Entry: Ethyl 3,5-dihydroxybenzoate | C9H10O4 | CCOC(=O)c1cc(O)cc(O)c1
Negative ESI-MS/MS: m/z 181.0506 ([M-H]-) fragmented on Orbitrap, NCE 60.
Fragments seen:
- (41.003, 85) = C2HO-
- (43.018, 10) = C2H3O-
- (44.998, 14) = CHO2-
- (65.003, 4)
- (65.039, 45) = C5H5-
- (67.018, 44)
- (71.013, 5) = C3H3O2-
- (80.026, 7) = C5H4O-
- (91.018, 7) = C6H3O-
- (93.034, 9) = C6H5O-
- (108.021, 100) = C6H4O2-
- (109.029, 20) = C6H5O2-
- (111.008, 15)
- (124.016, 14) = C6H4O3-
- (153.020, 3)
